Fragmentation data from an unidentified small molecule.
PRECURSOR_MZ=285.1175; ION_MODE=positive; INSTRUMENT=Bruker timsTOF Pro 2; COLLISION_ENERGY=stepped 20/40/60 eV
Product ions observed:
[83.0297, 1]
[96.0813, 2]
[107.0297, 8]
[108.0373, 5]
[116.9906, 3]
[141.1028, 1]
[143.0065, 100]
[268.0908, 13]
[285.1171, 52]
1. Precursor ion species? [M+H]+
2. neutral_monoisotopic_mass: 284.1092
3. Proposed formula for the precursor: C14H19ClFN2O+
4. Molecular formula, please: C14H18ClFN2O
5. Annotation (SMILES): NC(=O)CC1CCCN(Cc2ccc(Cl)cc2F)C1
